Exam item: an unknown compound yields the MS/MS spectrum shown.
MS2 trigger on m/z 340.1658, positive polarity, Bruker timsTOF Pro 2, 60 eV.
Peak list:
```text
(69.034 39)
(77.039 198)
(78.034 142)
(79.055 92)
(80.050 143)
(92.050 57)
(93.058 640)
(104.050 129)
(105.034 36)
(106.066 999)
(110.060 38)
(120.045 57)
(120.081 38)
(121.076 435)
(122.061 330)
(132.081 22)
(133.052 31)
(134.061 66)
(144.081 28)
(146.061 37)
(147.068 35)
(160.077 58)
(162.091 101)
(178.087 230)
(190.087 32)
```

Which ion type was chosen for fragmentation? [M+H]+
Give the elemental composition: C19H21N3O3
Predicted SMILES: CC(NC(=O)COc1cccc(N2CCCC2=O)c1)c1ccncc1
